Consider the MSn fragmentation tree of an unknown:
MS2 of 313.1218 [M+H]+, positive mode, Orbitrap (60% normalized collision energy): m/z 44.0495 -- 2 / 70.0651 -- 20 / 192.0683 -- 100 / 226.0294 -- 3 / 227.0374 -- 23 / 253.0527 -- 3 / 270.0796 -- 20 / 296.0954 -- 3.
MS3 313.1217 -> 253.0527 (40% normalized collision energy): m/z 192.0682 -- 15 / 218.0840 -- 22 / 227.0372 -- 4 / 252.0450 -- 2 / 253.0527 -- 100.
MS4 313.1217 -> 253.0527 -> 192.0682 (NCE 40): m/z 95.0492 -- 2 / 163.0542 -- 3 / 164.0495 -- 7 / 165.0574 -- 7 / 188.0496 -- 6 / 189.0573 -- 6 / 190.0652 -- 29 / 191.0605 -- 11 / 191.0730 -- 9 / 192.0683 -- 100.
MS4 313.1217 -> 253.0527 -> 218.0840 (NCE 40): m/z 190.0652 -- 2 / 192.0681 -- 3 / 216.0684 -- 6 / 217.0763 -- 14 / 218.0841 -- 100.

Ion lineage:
C17H18ClN4+ -(C2H8N2)-> C15H10ClN2+ -(C2H2Cl)-> C13H8N2+
C17H18ClN4+ -(C2H8N2)-> C15H10ClN2+ -(Cl)-> C15H10N2+
Formula: C17H17ClN4
Class: Benzodiazepines / Dibenzodiazepines
Smiles: N1(C2=Nc3cc(Cl)ccc3Nc3ccccc32)CCNCC1
Name: N-Desmethylclozapine
